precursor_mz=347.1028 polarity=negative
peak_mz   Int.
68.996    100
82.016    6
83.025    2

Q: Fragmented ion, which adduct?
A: [M-H]-
Q: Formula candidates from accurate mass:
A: C15H16F4N2O3 (+1.1 ppm), C12H17FN4O7 (+5.6 ppm), C14H18F2N2O6 (-9.2 ppm); 96 CHNOPSFCl formulas within 10 ppm
Q: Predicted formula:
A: C15H16F4N2O3
Q: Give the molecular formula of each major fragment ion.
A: 68.996 CF3-
Q: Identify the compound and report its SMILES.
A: O=C(CO)N1CCC(c2ccc(F)cc2)C(NC(=O)C(F)(F)F)C1
Q: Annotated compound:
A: 2,2,2-trifluoro-N-[4-(4-fluorophenyl)-1-(2-hydroxyacetyl)piperidin-3-yl]acetamide
Q: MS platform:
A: Bruker timsTOF Pro 2
Q: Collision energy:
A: 60 eV
Q: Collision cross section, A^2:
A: 172.1
